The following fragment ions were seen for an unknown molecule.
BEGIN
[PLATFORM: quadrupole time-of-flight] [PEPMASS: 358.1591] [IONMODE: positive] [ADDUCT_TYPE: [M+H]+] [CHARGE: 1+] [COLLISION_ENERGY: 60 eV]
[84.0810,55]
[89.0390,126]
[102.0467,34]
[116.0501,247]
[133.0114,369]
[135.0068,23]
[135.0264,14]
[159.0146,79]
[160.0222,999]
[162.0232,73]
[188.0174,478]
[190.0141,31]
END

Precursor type [M+H]+; M(neutral) = 358.1591 - 1.0073 = 357.1518 Da.
How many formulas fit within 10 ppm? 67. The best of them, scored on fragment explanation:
C19H23N3O2S +2.0 ppm, 96%
C11H19N9O5 +2.5 ppm, 96%
C14H24ClN7S +4.4 ppm, 98%
Candidates C19H23N3O2S and C14H24ClN7S explain the spectrum equally; C19H23N3O2S is correct (+2.0 ppm, RDBE 10).
Fragments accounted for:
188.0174 C10H6NOS+, loss of C9H18N2O
160.0222 C9H6NS+, loss of C10H18N2O2
159.0146 C9H5NS+, loss of C10H19N2O2
84.0810 C5H10N+, loss of C14H14N2O2S
Fragments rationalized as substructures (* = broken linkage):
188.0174 *C(=O)c1nc(-c2ccccc2)cs1
160.0222 *c1nc(-c2ccccc2)cs1
159.0146 *c1nc(-c2ccccc2)cs1
The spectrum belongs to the C19H23N3O2S compound CC(C)N1C(=O)CN(C(=O)c2nc(-c3ccccc3)cs2)CC1(C)C.
